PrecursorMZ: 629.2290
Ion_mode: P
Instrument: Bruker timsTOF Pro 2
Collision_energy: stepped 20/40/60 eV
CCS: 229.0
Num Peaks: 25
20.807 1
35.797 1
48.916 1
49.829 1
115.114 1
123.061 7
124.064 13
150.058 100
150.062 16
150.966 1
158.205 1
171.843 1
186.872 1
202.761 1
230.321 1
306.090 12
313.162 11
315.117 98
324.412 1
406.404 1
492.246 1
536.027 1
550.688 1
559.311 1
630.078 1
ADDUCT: [2M+H]+
NEUTRAL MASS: 314.1100
FORMULA: C14H19FN2O3S
FRAGMENTS: 150.058 C5H12NO2S+, 123.061 C8H8F+
SMILES: Cc1ccc(CNC(=O)NCC2CCCS2(=O)=O)cc1F
